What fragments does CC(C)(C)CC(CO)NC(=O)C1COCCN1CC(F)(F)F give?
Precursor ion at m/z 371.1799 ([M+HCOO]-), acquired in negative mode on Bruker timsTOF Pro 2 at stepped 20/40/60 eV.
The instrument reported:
MZ 134.0855 INT 3
MZ 141.0468 INT 2
MZ 165.1397 INT 3
MZ 171.0577 INT 6
MZ 176.1330 INT 3
MZ 191.1552 INT 24
MZ 205.1352 INT 3
MZ 220.1223 INT 4
MZ 235.1458 INT 6
MZ 255.1512 INT 13
MZ 265.1559 INT 74
MZ 285.1618 INT 26
MZ 305.1682 INT 43
MZ 325.1745 INT 100
Collision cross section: 182.1
